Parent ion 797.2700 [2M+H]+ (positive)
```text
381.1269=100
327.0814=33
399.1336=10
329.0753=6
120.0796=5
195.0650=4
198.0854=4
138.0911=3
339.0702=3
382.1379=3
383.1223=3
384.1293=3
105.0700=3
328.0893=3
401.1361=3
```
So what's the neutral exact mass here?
398.1300
Formula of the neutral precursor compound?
C21H22N2O4S
Annotation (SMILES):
C12CC3CN(S(=O)(=O)c4ccc(C(=O)Nc5ccccc5)cc4)C(C1O)C3C2
MS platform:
Bruker timsTOF Pro 2
Energy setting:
60 eV
